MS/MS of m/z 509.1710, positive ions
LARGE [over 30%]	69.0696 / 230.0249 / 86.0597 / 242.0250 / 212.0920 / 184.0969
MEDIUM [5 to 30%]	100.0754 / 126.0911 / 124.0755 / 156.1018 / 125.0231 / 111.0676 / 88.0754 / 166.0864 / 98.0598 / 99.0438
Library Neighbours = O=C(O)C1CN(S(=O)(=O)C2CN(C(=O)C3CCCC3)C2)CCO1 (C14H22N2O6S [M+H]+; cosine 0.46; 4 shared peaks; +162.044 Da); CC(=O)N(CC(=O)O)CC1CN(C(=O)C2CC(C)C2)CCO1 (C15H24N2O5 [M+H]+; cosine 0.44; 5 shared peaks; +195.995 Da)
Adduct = [M+H]+
Neutral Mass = 508.1644
Formula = C25H27F3N2O4S
Precursor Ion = C25H28F3N2O4S+
Smiles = FC(F)(F)c1ccc2c(SCCCCCOc3coc(CN4CCOCC4)cc3=O)ccnc2c1
Instrument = Orbitrap ID-X
Collision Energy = NCE 60%
